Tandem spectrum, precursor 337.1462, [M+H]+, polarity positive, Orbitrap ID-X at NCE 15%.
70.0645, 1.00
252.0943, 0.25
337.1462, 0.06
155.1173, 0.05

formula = C16H18F2N4O2
smiles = c1(F)cc(F)ccc1-c1noc(C2CCCN2C(=O)NC(C)C)n1
name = 2-[3-(2,4-DIFLUOROPHENYL)-1,2,4-OXADIAZOL-5-YL]-N-(PROPAN-2-YL)PYRROLIDINE-1-CARBOXAMIDE
